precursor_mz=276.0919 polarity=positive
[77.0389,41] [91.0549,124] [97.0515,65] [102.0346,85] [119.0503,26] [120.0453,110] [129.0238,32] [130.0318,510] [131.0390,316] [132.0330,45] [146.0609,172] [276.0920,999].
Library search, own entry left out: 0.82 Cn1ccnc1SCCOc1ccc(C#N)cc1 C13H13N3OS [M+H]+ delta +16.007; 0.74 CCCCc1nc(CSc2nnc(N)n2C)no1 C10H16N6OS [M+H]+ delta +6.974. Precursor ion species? [M+H]+. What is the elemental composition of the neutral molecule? C12H13N5OS. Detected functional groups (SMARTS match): nitrile; thioether; benzene ring. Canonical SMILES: Cn1c(N)nnc1SCCOc1ccccc1C#N. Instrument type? Bruker timsTOF Pro 2. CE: 20/40/60 eV combined. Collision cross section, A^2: 157.1.
